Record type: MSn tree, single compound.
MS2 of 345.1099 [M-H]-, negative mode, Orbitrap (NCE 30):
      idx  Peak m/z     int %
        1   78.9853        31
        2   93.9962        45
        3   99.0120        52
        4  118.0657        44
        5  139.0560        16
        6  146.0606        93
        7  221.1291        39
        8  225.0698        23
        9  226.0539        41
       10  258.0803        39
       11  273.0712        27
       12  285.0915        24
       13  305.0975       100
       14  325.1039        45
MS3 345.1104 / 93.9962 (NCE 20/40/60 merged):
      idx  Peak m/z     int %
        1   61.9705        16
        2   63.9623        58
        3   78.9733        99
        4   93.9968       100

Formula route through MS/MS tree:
C12H20F3N2O4S-, minus C11H16F3NO2 gives CH4NO2S-
Give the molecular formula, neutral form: C12H21F3N2O4S. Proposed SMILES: C1CN(S(C)(=O)=O)CCC1(CNC(=O)CCC(F)(F)F)OC.
